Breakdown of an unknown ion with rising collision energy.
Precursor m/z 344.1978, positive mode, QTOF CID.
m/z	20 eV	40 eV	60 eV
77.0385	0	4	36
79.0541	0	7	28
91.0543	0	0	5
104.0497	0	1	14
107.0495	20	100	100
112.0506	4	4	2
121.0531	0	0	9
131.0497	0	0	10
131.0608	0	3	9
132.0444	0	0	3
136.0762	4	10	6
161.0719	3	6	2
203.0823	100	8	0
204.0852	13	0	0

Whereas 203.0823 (C11H11N2O2+) is the most intense fragment under gentle conditions, 107.0495 (C7H7O+) prevails under harsh ones.
1. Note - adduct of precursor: [M+H]+
2. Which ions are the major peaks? 203.0823 C11H11N2O2+, 107.0495 C7H7O+, 104.0497 C7H6N+, 79.0541 C6H7+, 77.0385 C6H5+
3. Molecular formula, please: C19H25N3O3
4. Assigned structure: COc1ccccc1C(NC(=O)CCC1CCCC1)c1noc(C)n1
